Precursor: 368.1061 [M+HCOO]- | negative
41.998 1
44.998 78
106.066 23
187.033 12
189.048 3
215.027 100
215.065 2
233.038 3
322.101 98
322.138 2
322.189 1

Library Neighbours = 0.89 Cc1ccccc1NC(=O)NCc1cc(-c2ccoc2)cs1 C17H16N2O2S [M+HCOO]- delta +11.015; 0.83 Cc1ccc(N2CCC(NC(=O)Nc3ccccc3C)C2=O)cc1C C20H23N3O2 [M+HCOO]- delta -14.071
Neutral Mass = 323.1092
Candidate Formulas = C10H16ClF2N7O (+1.9 ppm), C11H22N3O4PS (+3.2 ppm), C9H21Cl2F2N5O (-3.8 ppm), C18H17N3OS (-4.1 ppm); 28 CHNOPSFCl formulas within 5 ppm
Formula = C18H17N3OS
Neutral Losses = CH2O2 (formic acid from the adduct) to 322.101
Smiles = Cc1cccc(NC(=O)NCc2cncc(-c3ccsc3)c2)c1
Instrument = Orbitrap ID-X
Collision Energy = NCE 20
